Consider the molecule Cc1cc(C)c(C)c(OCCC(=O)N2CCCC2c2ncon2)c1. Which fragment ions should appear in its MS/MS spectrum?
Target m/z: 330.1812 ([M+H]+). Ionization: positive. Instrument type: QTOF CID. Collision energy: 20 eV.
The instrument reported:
MAJOR (30-100%) at m/z 140.0825 [C6H10N3O+], 191.1072 [C12H15O2+], 194.0931 [C9H12N3O2+], 330.1819 [C18H24N3O3+].
MODERATE (5-30%) at m/z 70.0652 [C4H8N+], 149.0968 [C10H13O+].
MINOR (0-5%) at m/z 137.0961 [C9H13O+], 166.0618 [C7H8N3O2+].
